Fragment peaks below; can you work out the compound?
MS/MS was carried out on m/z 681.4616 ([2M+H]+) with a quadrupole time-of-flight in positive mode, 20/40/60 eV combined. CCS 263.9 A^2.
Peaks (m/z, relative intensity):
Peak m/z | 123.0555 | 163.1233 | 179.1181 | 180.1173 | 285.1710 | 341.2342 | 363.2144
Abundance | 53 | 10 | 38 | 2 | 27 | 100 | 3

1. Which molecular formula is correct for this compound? C20H28N4O
2. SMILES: CCc1c(C(=O)N2CCC(Nc3ccccc3)C2)cnn1C(C)(C)C
